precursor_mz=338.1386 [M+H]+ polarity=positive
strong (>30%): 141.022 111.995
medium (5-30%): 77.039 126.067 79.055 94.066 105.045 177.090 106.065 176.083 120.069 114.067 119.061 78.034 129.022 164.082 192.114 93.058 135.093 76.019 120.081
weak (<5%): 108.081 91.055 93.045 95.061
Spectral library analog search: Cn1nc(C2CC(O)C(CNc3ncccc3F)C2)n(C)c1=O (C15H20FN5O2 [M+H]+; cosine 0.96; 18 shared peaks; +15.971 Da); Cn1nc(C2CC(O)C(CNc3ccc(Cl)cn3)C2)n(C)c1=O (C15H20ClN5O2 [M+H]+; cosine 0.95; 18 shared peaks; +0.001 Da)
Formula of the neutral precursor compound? C15H20ClN5O2
Structure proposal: Cn1nc(C2CC(O)C(CNc3ncccc3Cl)C2)n(C)c1=O
Instrument: Bruker timsTOF Pro 2
CE: 60 eV
Collision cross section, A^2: 184.1
